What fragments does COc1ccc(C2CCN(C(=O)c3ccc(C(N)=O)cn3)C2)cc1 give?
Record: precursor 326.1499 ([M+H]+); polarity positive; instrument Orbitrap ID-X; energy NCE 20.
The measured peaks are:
161.096,100  166.061,5  167.045,6  178.061,27  218.093,38  326.150,27
